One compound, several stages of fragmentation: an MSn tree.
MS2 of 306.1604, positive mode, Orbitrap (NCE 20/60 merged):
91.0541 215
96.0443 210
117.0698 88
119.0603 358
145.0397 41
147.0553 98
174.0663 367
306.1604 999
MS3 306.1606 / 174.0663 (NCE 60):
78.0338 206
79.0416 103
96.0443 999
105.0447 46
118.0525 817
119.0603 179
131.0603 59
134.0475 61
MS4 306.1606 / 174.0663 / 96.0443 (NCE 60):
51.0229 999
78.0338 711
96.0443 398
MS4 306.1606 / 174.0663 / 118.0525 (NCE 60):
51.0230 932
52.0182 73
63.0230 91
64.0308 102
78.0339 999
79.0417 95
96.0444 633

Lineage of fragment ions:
C19H20N3O+, minus C10H12 gives C9H8N3O+, minus C4H2N2 gives C5H6NO+
C19H20N3O+, minus C10H12 gives C9H8N3O+, minus C2H2NO gives C7H6N2+
{"adduct": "[M+H]+", "formula": "C19H19N3O", "smiles": "c1ccccc1CC1CCN(C(=O)c2cnc3ccccn23)C1"}
